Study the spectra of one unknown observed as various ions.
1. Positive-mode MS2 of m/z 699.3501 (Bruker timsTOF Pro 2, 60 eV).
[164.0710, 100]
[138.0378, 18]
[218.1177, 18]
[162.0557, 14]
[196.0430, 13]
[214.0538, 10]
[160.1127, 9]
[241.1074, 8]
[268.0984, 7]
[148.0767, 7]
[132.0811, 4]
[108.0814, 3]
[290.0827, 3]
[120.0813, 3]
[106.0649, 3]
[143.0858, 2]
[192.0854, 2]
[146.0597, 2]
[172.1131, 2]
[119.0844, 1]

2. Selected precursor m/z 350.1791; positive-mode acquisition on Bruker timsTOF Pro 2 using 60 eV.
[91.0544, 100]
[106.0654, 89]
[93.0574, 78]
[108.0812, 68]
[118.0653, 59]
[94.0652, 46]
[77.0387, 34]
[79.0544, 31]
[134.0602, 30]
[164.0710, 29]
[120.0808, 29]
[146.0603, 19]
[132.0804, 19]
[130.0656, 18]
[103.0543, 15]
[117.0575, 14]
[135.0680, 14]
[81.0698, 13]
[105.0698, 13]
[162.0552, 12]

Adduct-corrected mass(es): 349.1714 from 699.3501 as [2M+H]+; 349.1718 from 350.1791 as [M+H]+.
FORMULA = C19H27NO3S
FRAGMENTS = from the [2M+H]+ precursor, 218.1177 C13H16NO2+, 196.0430 C9H10NO2S+, 164.0710 C9H10NO2+, 162.0557 C9H8NO2+, 138.0378 C7H8NS+
SMILES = O=C(COCC1CC1)Nc1cccc(CS(=O)C2CCCCC2)c1
